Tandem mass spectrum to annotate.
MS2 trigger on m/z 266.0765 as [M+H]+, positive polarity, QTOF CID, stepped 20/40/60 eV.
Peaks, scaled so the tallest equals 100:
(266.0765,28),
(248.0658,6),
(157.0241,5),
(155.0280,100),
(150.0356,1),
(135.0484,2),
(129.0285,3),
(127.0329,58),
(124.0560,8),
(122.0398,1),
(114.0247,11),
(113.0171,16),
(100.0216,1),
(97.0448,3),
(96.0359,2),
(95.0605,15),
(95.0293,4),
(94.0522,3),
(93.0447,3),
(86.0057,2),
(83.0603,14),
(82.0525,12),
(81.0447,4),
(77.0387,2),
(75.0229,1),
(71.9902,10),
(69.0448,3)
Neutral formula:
C12H12FN3OS
What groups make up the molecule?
amide; thioether; benzene ring; imidazole; aryl fluoride
Structure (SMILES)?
Cn1ccnc1SCC(=O)Nc1cccc(F)c1
